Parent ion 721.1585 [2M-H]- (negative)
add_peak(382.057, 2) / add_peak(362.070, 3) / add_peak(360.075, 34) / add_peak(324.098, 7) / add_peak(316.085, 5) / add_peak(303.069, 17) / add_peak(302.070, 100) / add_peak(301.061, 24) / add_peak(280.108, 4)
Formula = C17H16ClN3O4
Precursor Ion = C34H31Cl2N6O8-
Fragments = 360.075 C17H15ClN3O4-; 324.098 C17H14N3O4-; 316.085 C16H15ClN3O2-; 302.070 C15H13ClN3O2-; 280.108 C16H14N3O2-
Smiles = O=C(O)COc1ccc(NC(=O)C2CCc3ncncc3C2)cc1Cl
Instrument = Bruker timsTOF Pro 2
Collision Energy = 40 eV
Ccs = 262.3
